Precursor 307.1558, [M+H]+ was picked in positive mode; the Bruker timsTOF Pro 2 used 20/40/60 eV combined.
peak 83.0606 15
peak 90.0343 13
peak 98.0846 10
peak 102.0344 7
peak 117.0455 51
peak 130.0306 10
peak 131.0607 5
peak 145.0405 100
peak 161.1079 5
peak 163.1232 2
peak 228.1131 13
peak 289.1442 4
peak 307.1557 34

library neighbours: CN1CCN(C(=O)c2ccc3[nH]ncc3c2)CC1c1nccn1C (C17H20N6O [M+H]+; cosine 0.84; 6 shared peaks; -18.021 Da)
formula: C18H18N4O
precursor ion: C18H19N4O+
smiles: O=C(Nc1ccccc1N1CCCC1)c1ccc2[nH]cnc2c1
name: N-[2-(pyrrolidin-1-yl)phenyl]-1H-1,3-benzodiazole-5-carboxamide
